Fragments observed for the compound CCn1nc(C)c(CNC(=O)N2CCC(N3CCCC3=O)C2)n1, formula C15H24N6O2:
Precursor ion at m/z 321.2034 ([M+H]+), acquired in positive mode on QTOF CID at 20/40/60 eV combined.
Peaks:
intense, over 30%: m/z 155.1185
moderate, 5 to 30%: m/z 124.0879 126.0919 138.0923 181.0983
faint, up to 5%: m/z 86.0601 96.0453 96.0562 110.0972 127.0875 153.0664 278.1978 321.2046
